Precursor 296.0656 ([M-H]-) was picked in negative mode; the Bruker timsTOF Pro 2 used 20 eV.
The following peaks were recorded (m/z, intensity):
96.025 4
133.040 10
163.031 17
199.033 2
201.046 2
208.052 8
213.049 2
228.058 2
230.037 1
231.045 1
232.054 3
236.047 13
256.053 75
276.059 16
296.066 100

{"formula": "C13H10F3N3O2", "smiles": "O=C(Nc1cccc(OCC(F)F)n1)c1cncc(F)c1"}
